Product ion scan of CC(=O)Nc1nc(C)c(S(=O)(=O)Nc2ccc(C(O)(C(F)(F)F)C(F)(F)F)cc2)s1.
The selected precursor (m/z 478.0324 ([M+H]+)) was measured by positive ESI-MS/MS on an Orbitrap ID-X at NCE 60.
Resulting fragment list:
MZ: 42.0337 44.9792 54.0337 59.9900 60.9978 70.9947 71.9900 87.0135 113.0166 114.0244 120.0443 129.0115 130.0194 176.9789 190.0476
Height: 89 31 35 62 27 25 118 856 129 999 23 112 104 91 386
